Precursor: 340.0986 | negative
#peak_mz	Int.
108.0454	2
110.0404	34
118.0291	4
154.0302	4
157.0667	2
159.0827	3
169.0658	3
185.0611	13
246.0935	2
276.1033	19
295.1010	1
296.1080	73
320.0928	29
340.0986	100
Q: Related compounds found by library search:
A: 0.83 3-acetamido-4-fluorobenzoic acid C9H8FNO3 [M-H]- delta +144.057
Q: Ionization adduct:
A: [M-H]-
Q: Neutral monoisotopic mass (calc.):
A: 341.1063
Q: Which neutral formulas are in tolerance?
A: C19H16FNO4 (-1.3 ppm), C12H16FN7O2S (-3.4 ppm), C11H21ClFN5O2S (-8.7 ppm); 73 CHNOPSFCl formulas within 10 ppm
Q: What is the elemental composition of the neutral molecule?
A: C19H16FNO4
Q: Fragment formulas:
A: 320.0928 C19H14NO4-; 296.1080 C18H15FNO2-; 276.1033 C18H14NO2-; 185.0611 C12H9O2-; 169.0658 C12H9O-; 154.0302 C10H4NO-; 118.0291 C7H4NO-; 110.0404 C6H5FN-
Q: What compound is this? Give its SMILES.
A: O=C(O)c1ccc(F)c(NC(=O)C2CC23CCOc2ccccc23)c1
Q: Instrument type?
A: Bruker timsTOF Pro 2
Q: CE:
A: 20 eV
Q: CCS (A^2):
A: 180.2
